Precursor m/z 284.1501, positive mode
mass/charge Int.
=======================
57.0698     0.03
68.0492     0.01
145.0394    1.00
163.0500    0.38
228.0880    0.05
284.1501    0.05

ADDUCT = [M+H]+
FORMULA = C15H17N5O
FRAGMENTS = 228.0880 C11H10N5O+; 145.0394 C8H5N2O+
SMILES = c12ccccn1cnc2C(=O)Nc1cnn(CC(C)C)c1
INSTRUMENT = Orbitrap ID-X
COLLISION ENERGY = 30% (normalized)
